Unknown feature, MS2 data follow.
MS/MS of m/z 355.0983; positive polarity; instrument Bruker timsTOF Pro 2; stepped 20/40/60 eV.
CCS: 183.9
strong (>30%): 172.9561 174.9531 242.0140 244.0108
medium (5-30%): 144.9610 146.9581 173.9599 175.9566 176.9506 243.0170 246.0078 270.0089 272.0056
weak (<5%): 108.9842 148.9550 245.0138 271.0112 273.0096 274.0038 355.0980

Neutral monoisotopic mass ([M+H]+): 355.0983 - 1.0073 = 354.0910 Da
A 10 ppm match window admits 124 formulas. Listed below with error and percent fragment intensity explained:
C11H17F2N4O5P +1.6 ppm, 57%
C8H18F3N4O6P -1.6 ppm, 46%
C10H19ClF4N4OS +1.7 ppm, 51%
C17H20Cl2N2O2 +2.4 ppm, 57%
C16H20ClN2O3P +2.9 ppm, 58%
Tied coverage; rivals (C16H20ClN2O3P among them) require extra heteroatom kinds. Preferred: C17H20Cl2N2O2, +2.4 ppm, RDBE 8.
Here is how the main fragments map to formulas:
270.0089 C12H10Cl2NO2+, loss of C5H11N
242.0140 C11H10Cl2NO+, loss of C6H11NO
172.9561 C7H3Cl2O+, loss of C10H18N2O
144.9610 C6H3Cl2+, loss of C11H18N2O2
The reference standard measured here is N-cyclopentyl-1-(2,5-dichlorobenzoyl)pyrrolidine-2-carboxamide, C17H20Cl2N2O2, O=C(NC1CCCC1)C1CCCN1C(=O)c1cc(Cl)ccc1Cl.
